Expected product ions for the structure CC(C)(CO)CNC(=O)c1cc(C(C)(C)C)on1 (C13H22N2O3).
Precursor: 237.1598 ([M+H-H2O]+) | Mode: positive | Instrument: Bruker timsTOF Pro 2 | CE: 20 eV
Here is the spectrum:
m/z,intensity,ion
69.0701,0.04,C5H9+
125.0357,0.04,C5H5N2O2+
152.0719,0.37,C8H10NO2+
169.0980,1.00,C8H13N2O2+
181.0974,0.17,C9H13N2O2+
237.1599,0.69,C13H21N2O2+
